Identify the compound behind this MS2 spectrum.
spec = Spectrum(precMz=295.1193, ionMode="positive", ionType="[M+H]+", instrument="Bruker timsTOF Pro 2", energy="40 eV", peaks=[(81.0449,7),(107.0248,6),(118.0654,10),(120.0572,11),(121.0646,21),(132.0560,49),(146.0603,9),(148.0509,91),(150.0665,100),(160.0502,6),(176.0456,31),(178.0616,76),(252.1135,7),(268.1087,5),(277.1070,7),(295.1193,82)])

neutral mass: 294.1117
precursor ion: C16H15N4O2+
fragments: 178.0616 C8H8N3O2+, 150.0665 C7H8N3O+, 148.0509 C7H6N3O+
formula: C16H14N4O2
rdbe: 12
groups: amide; benzene ring; pyridine; imidazole
smiles: c12ncn(C)c1c(C(=O)N1Cc3ccccc3C1)cc(=O)[nH]2
